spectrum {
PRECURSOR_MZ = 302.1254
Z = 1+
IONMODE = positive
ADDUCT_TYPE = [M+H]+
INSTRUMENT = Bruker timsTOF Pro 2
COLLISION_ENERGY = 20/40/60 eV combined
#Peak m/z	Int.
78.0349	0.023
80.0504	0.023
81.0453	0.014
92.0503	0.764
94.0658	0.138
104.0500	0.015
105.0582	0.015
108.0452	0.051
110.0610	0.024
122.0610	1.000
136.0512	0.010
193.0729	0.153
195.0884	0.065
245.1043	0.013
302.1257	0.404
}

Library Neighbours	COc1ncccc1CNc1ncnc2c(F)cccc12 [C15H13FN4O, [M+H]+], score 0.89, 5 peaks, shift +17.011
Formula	C14H15N5O3
Smiles	c1cnc(OC)c(Cn2cnc3c2c(=O)n(C)c(=O)n3C)c1
Name	7-[(2-methoxypyridin-3-yl)methyl]-1,3-dimethyl-2,3,6,7-tetrahydro-1H-purine-2,6-dione
